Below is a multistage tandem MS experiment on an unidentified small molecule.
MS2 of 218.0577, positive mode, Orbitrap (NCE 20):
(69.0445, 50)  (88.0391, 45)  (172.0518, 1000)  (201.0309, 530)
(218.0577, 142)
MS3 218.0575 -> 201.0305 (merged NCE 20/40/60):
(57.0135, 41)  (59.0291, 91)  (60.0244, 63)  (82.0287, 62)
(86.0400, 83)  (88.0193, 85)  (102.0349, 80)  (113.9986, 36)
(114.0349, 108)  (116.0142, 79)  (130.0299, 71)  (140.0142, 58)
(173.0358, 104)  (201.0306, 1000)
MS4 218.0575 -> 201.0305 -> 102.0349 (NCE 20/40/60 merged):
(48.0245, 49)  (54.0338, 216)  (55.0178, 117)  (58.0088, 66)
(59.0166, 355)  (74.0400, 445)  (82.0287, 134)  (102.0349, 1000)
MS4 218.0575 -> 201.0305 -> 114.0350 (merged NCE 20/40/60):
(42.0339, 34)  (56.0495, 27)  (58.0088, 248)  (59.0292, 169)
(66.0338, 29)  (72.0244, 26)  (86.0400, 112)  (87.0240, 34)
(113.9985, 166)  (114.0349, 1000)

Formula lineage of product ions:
C7H9FN3O4+ -(H3N)-> C7H6FN2O4+
1. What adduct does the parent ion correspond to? [M+H]+
2. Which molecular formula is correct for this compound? C7H8FN3O4
3. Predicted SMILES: NC(Cn1cc(F)c(=O)[nH]c1=O)C(=O)O
4. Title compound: (S)-(-)-5-fluorowillardiine
